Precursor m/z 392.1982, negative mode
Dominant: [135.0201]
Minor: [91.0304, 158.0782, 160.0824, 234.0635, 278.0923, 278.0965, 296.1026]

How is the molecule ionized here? [M-H]-
Candidate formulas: C23H27N3O3 (+0.6 ppm), C18H33F2N3S2 (-7.4 ppm), C12H27N9O6 (-7.5 ppm), C24H25F2N3 (+9.7 ppm); 62 CHNOPSFCl formulas within 10 ppm
Identify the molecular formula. C23H27N3O3
If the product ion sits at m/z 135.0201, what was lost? C17H23NO
Hydrogen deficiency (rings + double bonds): 12
Which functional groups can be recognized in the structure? amide; lactam; benzene ring; pyridine
Predicted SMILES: CN1C(=O)CCc2cc(C(=O)Nc3ncccc3OCC3CCCCC3)ccc21
MS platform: Bruker timsTOF Pro 2
Energy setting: 60 eV
Collision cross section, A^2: 202.4
